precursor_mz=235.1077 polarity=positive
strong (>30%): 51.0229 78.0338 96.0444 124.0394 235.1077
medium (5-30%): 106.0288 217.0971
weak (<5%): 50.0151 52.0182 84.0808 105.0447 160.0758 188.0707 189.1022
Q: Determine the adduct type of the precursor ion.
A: [M+H]+
Q: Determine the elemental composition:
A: C12H14N2O3
Q: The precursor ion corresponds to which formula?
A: C12H15N2O3+
Q: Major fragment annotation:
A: 124.0394 C6H6NO2+; 96.0444 C5H6NO+; 78.0338 C5H4N+
Q: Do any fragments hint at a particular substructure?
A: 84.0808 = tetrahydropyridinium (piperidine type)
Q: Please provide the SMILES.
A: O=C(O)C1CCCN(C(=O)c2ccccn2)C1
Q: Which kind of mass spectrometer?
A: Orbitrap ID-X, MSn scans merged into one pseudo-MS2
Q: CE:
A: stepped or merged NCE 20/30/40/45/60
